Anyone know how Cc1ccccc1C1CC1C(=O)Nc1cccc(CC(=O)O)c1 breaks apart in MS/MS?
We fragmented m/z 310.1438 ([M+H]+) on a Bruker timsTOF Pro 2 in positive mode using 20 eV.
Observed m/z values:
productMz=105.0707 rel_int=100 / productMz=119.0861 rel_int=3 / productMz=131.0864 rel_int=4 / productMz=159.0814 rel_int=8 / productMz=171.0815 rel_int=4 / productMz=172.0766 rel_int=41 / productMz=218.0813 rel_int=2 / productMz=246.1287 rel_int=2
productMz=264.1393 rel_int=88 / productMz=310.1447 rel_int=26
